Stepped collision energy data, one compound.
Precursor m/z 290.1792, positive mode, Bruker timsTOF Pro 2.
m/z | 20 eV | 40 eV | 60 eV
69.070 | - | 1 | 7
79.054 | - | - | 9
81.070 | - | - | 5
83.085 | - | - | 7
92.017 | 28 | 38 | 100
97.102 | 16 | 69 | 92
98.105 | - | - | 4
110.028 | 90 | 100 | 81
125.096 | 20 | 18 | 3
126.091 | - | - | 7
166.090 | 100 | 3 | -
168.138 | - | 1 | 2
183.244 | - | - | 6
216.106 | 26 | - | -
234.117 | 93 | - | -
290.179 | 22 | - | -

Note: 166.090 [C6H16NO2S+] is the top peak at low CE, replaced by 92.017 [C2H6NOS+] once the energy is high.
Which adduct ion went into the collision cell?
[M+H]+
Give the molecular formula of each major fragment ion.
234.117 C10H20NO3S+; 216.106 C10H18NO2S+; 166.090 C6H16NO2S+; 125.096 C8H13O+; 110.028 C2H8NO2S+; 97.102 C7H13+; 92.017 C2H6NOS+
Formula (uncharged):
C14H27NO3S
Structure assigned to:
2-cyclohexyl-N-[2-(2-methylpropane-2-sulfonyl)ethyl]acetamide
Tentative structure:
CC(C)(C)S(=O)(=O)CCNC(=O)CC1CCCCC1
